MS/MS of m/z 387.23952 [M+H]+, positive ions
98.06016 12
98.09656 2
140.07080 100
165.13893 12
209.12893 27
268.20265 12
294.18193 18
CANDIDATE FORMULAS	C21H30N4O3 (+1.2 ppm), C16H31ClN8O (+3.4 ppm), C16H30F4N4O2 (+4.5 ppm), C12H35N8O2PS (-4.9 ppm); 26 CHNOPSFCl formulas within 5 ppm
FORMULA	C21H30N4O3
PRECURSOR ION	C21H31N4O3+
RDBE	9
GROUPS	amide, lactam, urea, benzene ring, piperidine
SMILES	CN(CC1CCN(C(=O)Nc2ccccc2)CC1)C(=O)CCN1CCCC1=O
INSTRUMENT	Orbitrap ID-X
COLLISION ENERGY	NCE 30%
